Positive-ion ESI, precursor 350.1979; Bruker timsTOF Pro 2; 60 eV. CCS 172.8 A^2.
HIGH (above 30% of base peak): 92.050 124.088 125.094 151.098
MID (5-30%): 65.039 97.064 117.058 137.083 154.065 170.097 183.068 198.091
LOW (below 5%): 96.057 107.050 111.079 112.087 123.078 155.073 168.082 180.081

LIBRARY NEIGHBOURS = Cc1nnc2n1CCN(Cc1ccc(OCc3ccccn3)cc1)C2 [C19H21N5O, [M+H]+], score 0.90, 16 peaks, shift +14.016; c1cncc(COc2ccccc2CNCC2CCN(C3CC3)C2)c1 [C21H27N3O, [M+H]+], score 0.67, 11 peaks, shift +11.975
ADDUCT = [M+H]+
NEUTRAL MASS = 349.1903
FORMULA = C20H23N5O
FRAGMENTS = 151.098 C7H11N4+, 124.088 C6H10N3+, 92.050 C6H6N+
SMILES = CCc1nnc2n1CCN(Cc1ccc(OCc3ccccn3)cc1)C2
